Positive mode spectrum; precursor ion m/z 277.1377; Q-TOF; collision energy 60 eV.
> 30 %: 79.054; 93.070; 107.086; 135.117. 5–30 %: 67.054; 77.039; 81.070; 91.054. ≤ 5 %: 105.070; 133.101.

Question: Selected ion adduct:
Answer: [M+H]+
Question: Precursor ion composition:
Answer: C15H21N2OS+
Question: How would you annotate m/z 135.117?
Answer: C10H15+
Question: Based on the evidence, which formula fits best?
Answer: C15H20N2OS
Question: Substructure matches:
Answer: amide, thiazole
Question: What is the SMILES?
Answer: Cc1cnc(NC(=O)C23CC4CC(CC(C4)C2)C3)s1
